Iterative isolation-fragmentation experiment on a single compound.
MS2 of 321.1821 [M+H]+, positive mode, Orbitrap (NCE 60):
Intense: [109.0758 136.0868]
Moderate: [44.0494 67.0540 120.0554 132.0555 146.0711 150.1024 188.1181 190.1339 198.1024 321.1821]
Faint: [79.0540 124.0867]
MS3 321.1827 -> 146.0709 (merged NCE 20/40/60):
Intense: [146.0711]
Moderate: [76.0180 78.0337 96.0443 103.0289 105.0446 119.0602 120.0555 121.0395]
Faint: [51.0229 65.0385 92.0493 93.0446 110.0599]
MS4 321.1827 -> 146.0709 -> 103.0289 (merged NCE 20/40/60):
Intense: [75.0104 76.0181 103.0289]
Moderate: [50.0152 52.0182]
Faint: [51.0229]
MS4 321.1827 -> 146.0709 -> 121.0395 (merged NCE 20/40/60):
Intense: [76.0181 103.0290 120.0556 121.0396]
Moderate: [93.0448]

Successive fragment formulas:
C18H21N6+ -(C10H13N3)-> C8H8N3+ -(C2H5N)-> C6H3N2+
- Give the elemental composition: C18H20N6
- Give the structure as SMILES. Cc1ncnc(N2CC3CN(c4cccc(C#N)n4)CC3C2)c1C
